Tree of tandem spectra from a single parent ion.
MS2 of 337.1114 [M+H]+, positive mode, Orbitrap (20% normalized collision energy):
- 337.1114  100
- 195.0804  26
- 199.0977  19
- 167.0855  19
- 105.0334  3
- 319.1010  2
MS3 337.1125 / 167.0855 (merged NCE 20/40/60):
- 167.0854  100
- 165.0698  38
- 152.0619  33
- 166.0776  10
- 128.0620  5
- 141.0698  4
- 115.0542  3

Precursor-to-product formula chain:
C18H17N4OS+, minus C5H6N4OS gives C13H11+
{"formula": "C18H16N4OS", "smiles": "Nc1cc(N)nc(SC(C(=O)c2ccccc2)c2ccccc2)n1", "name": "2-[(4,6-diaminopyrimidin-2-yl)sulfanyl]-1,2-diphenylethanone"}
